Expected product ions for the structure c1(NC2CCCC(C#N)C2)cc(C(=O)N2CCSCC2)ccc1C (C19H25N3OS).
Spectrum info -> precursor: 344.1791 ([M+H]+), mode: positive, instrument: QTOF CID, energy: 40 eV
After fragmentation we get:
DOMINANT: 213.140 / 241.134 | INTERMEDIATE: 106.066 | MINOR: 160.113 / 186.129 / 196.113 / 198.121
CCS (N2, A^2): 185.2
